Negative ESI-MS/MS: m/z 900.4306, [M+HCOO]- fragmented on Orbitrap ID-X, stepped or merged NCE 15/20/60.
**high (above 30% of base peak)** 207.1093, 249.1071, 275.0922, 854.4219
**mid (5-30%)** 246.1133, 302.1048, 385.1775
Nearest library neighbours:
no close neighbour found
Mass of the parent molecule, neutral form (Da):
855.4316
Determine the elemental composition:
C46H52BF2N11O3
Identify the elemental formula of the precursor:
C47H53BF2N11O5-
Losses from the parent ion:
CH2O2 (formic acid from the adduct) to 854.4219
What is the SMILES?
C1(n2nc(-c3ccc(Oc4ccccc4)cc3)c3c(N)ncnc32)CCCN(C(=O)C=CCN2CCN(CCNC(=O)CCC3=[N+]4C(=Cc5c(C)cc(C)n5[B-]4(F)F)C=C3)CC2)C1
